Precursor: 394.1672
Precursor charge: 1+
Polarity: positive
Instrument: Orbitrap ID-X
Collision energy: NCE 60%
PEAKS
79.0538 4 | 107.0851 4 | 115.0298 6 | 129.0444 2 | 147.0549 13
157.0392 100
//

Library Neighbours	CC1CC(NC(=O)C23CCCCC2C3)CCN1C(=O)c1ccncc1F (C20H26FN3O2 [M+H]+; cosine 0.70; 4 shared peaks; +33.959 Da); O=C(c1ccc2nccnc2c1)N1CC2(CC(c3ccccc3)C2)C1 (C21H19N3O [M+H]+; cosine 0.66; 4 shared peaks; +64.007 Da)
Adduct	[M+H]+
Formula	C21H20FN5O2
Precursor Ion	C21H21FN5O2+
Groups	amide; benzene ring; pyrrolidine; pyrimidine; aryl fluoride
Smiles	O=C(c1ccc2nccnc2c1)N1CC2CCCC2(COc2ncc(F)cn2)C1
